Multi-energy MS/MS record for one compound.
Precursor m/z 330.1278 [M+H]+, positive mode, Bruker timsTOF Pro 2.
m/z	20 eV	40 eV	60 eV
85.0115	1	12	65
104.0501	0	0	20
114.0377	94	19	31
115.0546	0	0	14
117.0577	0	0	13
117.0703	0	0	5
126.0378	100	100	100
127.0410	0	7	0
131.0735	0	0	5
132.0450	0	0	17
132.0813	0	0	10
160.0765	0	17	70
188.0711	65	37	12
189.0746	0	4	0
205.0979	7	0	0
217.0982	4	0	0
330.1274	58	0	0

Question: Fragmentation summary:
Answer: 188.0711 C11H10NO2+, 160.0765 C10H10NO+, 132.0450 C8H6NO+, 126.0378 C6H8NS+, 117.0577 C8H7N+, 115.0546 C9H7+, 114.0377 C5H8NS+, 104.0501 C7H6N+
Question: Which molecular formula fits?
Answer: C17H19N3O2S
Question: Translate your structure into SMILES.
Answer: Cc1nc(C)c(CNC(=O)c2cccc(N3CCCC3=O)c2)s1
